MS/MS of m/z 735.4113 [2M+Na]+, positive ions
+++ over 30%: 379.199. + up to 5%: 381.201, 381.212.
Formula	C21H28N2O3
Precursor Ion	C42H56N4NaO6+
Fragments	379.199 C21H28N2NaO3+
Instrument	Bruker timsTOF Pro 2
Collision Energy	60 eV
Ccs	264.8
